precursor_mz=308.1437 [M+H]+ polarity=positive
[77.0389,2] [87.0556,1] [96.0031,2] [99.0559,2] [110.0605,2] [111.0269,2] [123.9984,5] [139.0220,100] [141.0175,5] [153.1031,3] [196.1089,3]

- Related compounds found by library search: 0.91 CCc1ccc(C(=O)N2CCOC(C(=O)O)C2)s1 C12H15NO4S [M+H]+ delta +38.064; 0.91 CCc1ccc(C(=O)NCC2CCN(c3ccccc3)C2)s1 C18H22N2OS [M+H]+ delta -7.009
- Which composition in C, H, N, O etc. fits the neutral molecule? C15H21N3O2S
- PRECURSOR_FORMULA: C15H22N3O2S+
- Putative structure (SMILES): CCc1ccc(C(=O)N2CCCC(N3CCNC3=O)C2)s1
- MS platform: Bruker timsTOF Pro 2
- CE: 40 eV
- Collision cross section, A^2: 169.5
